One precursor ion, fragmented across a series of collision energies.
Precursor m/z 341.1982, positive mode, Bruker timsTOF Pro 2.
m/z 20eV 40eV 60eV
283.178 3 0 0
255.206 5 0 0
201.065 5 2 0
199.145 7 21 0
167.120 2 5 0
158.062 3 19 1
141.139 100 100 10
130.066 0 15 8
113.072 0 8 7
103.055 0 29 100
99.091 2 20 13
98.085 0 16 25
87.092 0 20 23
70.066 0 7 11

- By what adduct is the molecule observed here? [M+H]+
- Assigned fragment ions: 158.062 C10H8NO+, 141.139 C8H17N2+, 130.066 C9H8N+, 99.091 C5H11N2+, 98.085 C5H10N2+, 87.092 C4H11N2+, 70.066 C4H8N+
- what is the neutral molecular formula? C19H24N4O2
- Proposed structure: c1(-c2nc(CNC(=O)N3CCN(CC4CC4)CC3)co2)ccccc1
